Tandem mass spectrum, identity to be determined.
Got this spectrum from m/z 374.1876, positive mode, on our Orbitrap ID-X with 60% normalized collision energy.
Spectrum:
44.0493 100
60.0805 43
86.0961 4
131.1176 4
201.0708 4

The [M+H]+ assignment implies a neutral mass of 374.1876 - 1.0073 = 373.1803 Da.
34 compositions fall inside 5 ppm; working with C20H24FN3O3 (+0.4 ppm; RDBE 10).
The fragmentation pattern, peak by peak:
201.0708 C13H10FO+, loss of C7H15N3O2
131.1176 C6H15N2O+, loss of C14H10FNO2
86.0961 C5H12N+, loss of C15H13FN2O3
60.0805 C3H10N+, loss of C17H15FN2O3
44.0493 C2H6N+, loss of C18H19FN2O3
Conclusion: 2-[({[3-(2-fluorophenoxy)phenyl]methyl}carbamoyl)amino]-N-propylpropanamide, C20H24FN3O3, CCCNC(=O)C(C)NC(=O)NCc1cccc(Oc2ccccc2F)c1.
